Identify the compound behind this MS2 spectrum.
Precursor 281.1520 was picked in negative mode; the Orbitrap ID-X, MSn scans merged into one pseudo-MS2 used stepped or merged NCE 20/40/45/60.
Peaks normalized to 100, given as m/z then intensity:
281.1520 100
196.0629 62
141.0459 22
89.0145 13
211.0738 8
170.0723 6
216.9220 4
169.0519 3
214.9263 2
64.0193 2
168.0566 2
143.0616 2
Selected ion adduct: [M-H]-. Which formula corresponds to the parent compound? C15H18N6. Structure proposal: CCC(CC)Nc1ccc2nnc(-c3ccccn3)n2n1.
